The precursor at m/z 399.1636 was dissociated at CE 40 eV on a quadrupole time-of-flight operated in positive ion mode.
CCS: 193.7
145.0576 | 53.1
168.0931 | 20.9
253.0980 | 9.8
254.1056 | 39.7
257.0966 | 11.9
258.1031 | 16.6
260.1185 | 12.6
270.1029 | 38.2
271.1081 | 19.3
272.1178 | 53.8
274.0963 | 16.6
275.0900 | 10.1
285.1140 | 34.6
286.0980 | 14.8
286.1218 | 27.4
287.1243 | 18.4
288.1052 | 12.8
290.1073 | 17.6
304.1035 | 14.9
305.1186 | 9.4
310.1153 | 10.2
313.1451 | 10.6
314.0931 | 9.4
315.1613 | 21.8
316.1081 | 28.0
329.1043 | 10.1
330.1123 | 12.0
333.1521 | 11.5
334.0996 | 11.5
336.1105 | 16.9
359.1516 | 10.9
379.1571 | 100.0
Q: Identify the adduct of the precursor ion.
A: [M+H]+
Q: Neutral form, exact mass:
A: 398.1554
Q: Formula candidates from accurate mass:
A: C10H23ClF4N8O2 (-1.4 ppm), C21H20F2N4O2 (+2.2 ppm), C23H27ClN2S (-5.1 ppm), C23H23FO5 (+8.5 ppm), C15H24F6O5 (+8.9 ppm); 132 CHNOPSFCl formulas within 10 ppm
Q: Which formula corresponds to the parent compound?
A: C21H20F2N4O2
Q: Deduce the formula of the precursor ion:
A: C21H21F2N4O2+
Q: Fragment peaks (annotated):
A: 379.1571 C21H20FN4O2+, 316.1081 C19H14N3O2+, 290.1073 C18H13FN3+, 286.0980 C18H12N3O+, 285.1140 C18H13N4+, 274.0963 C17H12N3O+, 260.1185 C17H14N3+, 258.1031 C17H12N3+
Q: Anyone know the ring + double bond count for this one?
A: 13
Q: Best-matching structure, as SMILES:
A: CCN1CC(=Cc2cn(C)nc2C(F)F)c2nc3ccccc3c(C(=O)O)c2C1
